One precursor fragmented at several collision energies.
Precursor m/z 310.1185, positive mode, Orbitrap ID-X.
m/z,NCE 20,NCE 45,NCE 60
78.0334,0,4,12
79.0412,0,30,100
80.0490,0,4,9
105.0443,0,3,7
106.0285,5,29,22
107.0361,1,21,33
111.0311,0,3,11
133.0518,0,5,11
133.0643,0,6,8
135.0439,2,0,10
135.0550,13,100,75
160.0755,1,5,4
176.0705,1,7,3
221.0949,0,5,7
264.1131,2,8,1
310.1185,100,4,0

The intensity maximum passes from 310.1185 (C17H16N3O3+) at low energy to 79.0412 (C5H5N+) at high energy.
Question: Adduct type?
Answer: [M+H]+
Question: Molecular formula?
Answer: C17H15N3O3
Question: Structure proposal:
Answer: COc1ccc(-c2cc(CNC(=O)c3ccncc3)no2)cc1
